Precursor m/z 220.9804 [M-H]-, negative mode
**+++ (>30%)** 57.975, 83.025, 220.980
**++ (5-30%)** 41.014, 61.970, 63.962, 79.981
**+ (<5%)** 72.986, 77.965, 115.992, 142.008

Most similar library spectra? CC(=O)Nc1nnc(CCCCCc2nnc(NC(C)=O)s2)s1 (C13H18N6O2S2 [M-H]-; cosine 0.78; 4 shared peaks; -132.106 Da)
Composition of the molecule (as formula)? C4H6N4O3S2
Assign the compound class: Organoheterocyclic compounds > Azoles > Thiadiazoles
Enter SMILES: CC(=O)Nc1nnc(S(N)(=O)=O)s1
Record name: acetazolamide
Instrument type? Orbitrap ID-X
Collision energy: stepped or merged NCE 20/30/60
